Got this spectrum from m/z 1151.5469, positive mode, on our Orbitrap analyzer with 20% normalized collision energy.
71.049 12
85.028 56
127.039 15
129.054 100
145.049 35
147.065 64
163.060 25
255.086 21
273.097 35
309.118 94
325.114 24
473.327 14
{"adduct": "[M+H]+", "neutral_mass": "1150.5407", "formula": "C54H86O26", "precursor_ion": "C54H87O26+", "fragments": "309.118 C12H21O9+; 147.065 C6H11O4+; 129.054 C6H9O3+", "smiles": "CC1OC(OC2C(CO)OC(OCC3OC(OC(=O)C45CCC6(C)C(=CCC7C8(C)CC(O)C(O)C(C)(C(=O)O)C8CCC76C)C4CC(C)(C)CC5O)C(OC4OC(CO)C(O)C(O)C4O)C(O)C3O)C(O)C2O)C(O)C(O)C1O"}
